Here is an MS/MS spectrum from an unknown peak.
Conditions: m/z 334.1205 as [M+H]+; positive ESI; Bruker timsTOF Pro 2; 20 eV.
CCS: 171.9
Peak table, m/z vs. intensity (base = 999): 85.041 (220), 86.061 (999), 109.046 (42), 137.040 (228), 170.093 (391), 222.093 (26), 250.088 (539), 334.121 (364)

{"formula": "C16H16FN3O4", "smiles": "Cc1nnc(C2COCCN2C(=O)C2Cc3cc(F)ccc3O2)o1"}
